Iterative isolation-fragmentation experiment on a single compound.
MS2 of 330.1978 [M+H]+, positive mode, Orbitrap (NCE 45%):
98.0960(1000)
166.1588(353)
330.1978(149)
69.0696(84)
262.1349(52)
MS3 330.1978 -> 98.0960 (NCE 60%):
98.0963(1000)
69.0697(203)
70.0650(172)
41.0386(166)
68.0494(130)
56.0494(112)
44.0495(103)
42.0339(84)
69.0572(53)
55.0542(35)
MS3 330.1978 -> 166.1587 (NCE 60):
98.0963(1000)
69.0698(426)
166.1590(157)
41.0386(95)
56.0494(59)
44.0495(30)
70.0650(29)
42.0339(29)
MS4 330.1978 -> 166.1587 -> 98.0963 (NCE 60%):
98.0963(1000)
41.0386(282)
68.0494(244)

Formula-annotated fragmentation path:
C19H25FN3O+ -(C13H13FN2O)-> C6H12N+
C19H25FN3O+ -(C8H5FN2O)-> C11H20N+ -(C5H8)-> C6H12N+
1. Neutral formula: C19H24FN3O
2. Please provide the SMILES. C1CCCC1N1CCC(Cn2cnc3cc(F)ccc3c2=O)CC1
